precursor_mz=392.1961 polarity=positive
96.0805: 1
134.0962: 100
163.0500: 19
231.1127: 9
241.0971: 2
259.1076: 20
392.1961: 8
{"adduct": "[M+H]+", "candidate_formulas": "C13H31FN3O7P (+1.2 ppm), C10H30ClN9O3S (+1.9 ppm), C23H25N3O3 (-2.0 ppm), C13H26ClF4N7 (+3.6 ppm), C15H32ClF2N3O2S (+4.2 ppm); 38 CHNOPSFCl formulas within 5 ppm", "formula": "C23H25N3O3", "precursor_ion": "C23H26N3O3+", "smiles": "O=C(CCCCCn1c(=O)[nH]c2ccccc2c1=O)N1CCc2ccccc2C1", "instrument": "Orbitrap ID-X", "collision_energy": "NCE 30"}
